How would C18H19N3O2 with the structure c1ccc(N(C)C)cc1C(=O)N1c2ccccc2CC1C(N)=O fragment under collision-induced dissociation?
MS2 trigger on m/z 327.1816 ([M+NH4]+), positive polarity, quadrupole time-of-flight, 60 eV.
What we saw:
TALL (30-100%): [117.0576; 132.0811]
MEDIUM (5-30%): [95.0605; 105.0700; 109.0760; 115.0544; 130.0654]
SHORT (0-5%): [156.0812]
